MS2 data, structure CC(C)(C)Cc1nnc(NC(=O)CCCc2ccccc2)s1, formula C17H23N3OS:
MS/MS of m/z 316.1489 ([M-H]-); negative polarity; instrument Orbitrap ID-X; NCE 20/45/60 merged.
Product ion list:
41.014 87
57.975 24
170.075 102
187.087 999
316.149 892 C17H22N3OS-
